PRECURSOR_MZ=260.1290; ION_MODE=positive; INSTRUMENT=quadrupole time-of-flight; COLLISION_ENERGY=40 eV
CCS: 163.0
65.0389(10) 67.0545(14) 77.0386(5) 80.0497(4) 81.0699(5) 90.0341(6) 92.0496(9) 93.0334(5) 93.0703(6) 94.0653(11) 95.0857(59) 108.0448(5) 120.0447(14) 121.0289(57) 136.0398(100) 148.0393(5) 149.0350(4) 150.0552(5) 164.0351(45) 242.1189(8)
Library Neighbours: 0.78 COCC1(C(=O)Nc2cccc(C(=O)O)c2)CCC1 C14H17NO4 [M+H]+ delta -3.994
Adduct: [M+H]+
Neutral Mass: 259.1208
Formula: C15H17NO3
Fragments: 164.0351 C8H6NO3+; 136.0398 C7H6NO2+; 121.0289 C7H5O2+; 120.0447 C7H6NO+; 95.0857 C7H11+; 94.0653 C6H8N+; 67.0545 C5H7+; 65.0389 C5H5+
Groups: carboxylic acid; amide; benzene ring
Name: 3-(cyclohept-4-ene-1-amido)benzoic acid
Smiles: O=C(O)c1cccc(NC(=O)C2CCC=CCC2)c1
